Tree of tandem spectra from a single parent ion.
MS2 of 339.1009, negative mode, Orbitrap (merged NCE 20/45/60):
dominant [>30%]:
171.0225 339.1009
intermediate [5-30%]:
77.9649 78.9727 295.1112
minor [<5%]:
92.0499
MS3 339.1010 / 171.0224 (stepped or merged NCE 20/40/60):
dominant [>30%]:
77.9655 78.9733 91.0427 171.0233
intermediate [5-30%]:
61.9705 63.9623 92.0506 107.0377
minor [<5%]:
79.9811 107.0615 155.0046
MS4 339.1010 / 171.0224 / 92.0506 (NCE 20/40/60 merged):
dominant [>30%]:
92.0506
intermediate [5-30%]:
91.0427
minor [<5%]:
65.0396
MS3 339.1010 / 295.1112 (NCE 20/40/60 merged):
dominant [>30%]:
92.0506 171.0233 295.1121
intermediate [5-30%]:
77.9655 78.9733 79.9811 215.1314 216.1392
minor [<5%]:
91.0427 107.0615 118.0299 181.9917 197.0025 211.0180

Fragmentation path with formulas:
C15H19N2O5S-, minus C9H12O3 gives C6H7N2O2S-, minus HNO2S gives C6H6N-
C15H19N2O5S-, minus CO2 gives C14H19N2O3S-
Q: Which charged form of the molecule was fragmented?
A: [M-H]-
Q: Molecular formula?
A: C15H20N2O5S
Q: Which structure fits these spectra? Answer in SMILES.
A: C(CC1CC(C)(C)OC1=O)C(=O)Nc1ccc(S(N)(=O)=O)cc1
